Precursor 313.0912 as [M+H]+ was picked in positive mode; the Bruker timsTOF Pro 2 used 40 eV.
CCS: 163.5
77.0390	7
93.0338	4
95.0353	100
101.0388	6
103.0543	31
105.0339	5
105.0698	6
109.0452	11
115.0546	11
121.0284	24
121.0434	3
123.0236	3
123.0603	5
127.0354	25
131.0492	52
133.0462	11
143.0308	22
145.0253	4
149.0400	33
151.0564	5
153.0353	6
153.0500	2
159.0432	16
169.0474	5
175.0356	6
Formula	C13H11F3N4O2
Fragments	131.0492 C9H7O+, 103.0543 C8H7+, 95.0353 C3H3N4+
Groups	alcohol, nitrile, benzene ring, trifluoromethyl
Smiles	N#Cc1ncn(CC(O)COc2ccccc2C(F)(F)F)n1
Name	1-{2-hydroxy-3-[2-(trifluoromethyl)phenoxy]propyl}-1H-1,2,4-triazole-3-carbonitrile
